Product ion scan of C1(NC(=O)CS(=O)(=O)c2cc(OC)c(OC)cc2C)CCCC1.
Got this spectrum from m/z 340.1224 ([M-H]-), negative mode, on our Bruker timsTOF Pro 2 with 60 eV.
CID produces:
strong (>30%): 78.987 120.022 135.046 151.040
medium (5-30%): 63.963 107.049 108.022 136.017 199.007
weak (<5%): 92.027 137.025 204.103
